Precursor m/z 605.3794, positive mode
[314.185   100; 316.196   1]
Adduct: [2M+Na]+
Neutral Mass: 291.1947
Formula: C16H25N3O2
Precursor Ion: C32H50N6NaO4+
Rdbe: 6
Instrument: Bruker timsTOF Pro 2
Collision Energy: 40 eV
Ccs: 244.6
